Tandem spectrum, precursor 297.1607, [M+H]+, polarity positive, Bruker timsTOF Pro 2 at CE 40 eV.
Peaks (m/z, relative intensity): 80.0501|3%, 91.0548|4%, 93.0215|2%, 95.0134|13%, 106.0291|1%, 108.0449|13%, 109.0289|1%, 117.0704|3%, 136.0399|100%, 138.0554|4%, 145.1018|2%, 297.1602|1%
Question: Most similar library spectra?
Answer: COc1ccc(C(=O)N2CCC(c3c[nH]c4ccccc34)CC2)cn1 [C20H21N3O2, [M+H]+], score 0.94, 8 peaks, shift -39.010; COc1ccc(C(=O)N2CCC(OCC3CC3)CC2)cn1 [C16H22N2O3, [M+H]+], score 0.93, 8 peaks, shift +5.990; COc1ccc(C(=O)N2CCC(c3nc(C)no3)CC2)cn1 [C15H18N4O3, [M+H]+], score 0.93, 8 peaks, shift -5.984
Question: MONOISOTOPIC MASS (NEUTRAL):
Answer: 296.1525
Question: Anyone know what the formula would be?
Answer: C18H20N2O2
Question: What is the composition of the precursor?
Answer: C18H21N2O2+
Question: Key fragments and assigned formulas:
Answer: 138.0554 C7H8NO2+, 136.0399 C7H6NO2+, 108.0449 C6H6NO+
Question: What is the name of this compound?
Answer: 2-methoxy-5-(4-phenylpiperidine-1-carbonyl)pyridine
Question: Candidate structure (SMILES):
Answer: COc1ccc(C(=O)N2CCC(c3ccccc3)CC2)cn1
